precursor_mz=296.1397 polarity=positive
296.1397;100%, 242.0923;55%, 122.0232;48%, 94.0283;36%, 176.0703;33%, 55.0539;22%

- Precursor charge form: [M+H-H2O]+
- Which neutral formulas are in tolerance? C9H21ClFN7O2 (+0.2 ppm), C8H21FN7O3P (+0.8 ppm), C17H19N3O3 (+1.1 ppm), C14H26ClF2NS (-4.0 ppm), C11H20N7O2P (+4.4 ppm); 17 CHNOPSFCl formulas within 5 ppm
- What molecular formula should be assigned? C17H19N3O3
- What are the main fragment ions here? 242.0923 C13H12N3O2+; 176.0703 C10H10NO2+; 122.0232 C6H4NO2+; 94.0283 C5H4NO+; 55.0539 C4H7+
- Can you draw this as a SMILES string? O=C(NCC(O)c1ccccn1)c1ccnc(OCC2CC2)c1
- MS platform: Orbitrap ID-X
- Energy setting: NCE 20/30/60 merged
